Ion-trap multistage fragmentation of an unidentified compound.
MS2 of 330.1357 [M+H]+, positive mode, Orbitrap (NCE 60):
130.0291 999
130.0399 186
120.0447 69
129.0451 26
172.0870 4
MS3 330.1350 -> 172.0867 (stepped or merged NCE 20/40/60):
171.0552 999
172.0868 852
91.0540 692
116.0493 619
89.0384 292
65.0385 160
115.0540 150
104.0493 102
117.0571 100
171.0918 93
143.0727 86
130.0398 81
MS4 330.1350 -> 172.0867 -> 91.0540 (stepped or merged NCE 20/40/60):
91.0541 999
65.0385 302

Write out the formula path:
C19H16N5O+ -(C9H6N2O)-> C10H10N3+
Question: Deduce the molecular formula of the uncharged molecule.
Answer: C19H15N5O
Question: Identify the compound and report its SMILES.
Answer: N#Cc1cccc(C(=O)N2CC(n3cc(-c4ccccc4)nn3)C2)c1
